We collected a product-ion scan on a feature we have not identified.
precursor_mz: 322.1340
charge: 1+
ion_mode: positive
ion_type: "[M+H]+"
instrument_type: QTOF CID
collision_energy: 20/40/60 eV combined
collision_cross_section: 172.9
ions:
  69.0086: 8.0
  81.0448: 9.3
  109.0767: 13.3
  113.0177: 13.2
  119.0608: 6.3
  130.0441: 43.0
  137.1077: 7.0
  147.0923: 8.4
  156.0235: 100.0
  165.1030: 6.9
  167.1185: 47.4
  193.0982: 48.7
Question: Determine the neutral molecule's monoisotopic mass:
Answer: 321.1259
Question: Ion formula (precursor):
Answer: C14H20N5O2S+
Question: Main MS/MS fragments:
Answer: 193.0982 C10H13N2O2+; 167.1185 C9H15N2O+; 156.0235 C5H6N3OS+
Question: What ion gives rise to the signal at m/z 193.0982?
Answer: C10H13N2O2+
Question: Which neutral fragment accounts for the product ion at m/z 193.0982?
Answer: C4H7N3S
Question: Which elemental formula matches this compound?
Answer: C14H19N5O2S
Question: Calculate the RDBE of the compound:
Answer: 8
Question: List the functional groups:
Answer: amide; pyrazole
Question: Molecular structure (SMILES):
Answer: CCc1nnc(NC(=O)C2CCOC2c2cnn(CC)c2)s1
